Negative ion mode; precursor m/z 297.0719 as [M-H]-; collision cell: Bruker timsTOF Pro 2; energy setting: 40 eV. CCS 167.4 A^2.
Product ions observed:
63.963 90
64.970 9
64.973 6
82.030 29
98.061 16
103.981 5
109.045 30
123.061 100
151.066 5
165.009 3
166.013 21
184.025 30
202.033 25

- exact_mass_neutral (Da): 298.0787
- Parent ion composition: C13H14FN2O3S-
- Give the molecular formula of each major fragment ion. 123.061 C8H8F-; 109.045 C7H6F-; 63.963 O2S-
- The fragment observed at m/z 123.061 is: C8H8F-
- What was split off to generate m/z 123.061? C5H6N2O3S
- Formula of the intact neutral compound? C13H15FN2O3S
- How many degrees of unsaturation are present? 7
- Functional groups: sulfonamide; benzene ring; aryl fluoride
- Canonical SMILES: n1occ(C)c1CS(=O)(=O)NCc1ccc(F)c(C)c1
